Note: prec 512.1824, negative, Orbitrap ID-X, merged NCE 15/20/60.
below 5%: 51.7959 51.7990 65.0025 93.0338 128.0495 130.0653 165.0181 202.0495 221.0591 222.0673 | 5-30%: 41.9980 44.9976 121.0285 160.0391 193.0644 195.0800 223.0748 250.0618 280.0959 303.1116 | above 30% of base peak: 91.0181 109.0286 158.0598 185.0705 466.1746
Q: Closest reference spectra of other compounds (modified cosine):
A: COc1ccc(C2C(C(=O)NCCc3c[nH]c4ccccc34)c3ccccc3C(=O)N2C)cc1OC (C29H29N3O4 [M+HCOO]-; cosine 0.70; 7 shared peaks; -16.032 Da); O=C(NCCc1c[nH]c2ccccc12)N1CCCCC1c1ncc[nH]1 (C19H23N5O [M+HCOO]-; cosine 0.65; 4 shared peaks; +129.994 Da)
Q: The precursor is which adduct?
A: [M+HCOO]-
Q: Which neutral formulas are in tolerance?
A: C28H25N3O4 (-0.7 ppm), C21H39ClNO2PS2 (-1.4 ppm), C18H31F5NO5P (-3.9 ppm), C31H24F3N (-4.0 ppm), C26H30FN3S2 (-5.0 ppm); 117 CHNOPSFCl formulas within 5 ppm
Q: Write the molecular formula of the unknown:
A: C28H25N3O4
Q: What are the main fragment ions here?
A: 44.9976 CHO2-, 41.9980 CNO-
Q: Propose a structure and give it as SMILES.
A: CN1C(=O)c2ccccc2C(C(=O)NCCc2c[nH]c3ccccc23)C1c1ccc2c(c1)OCO2
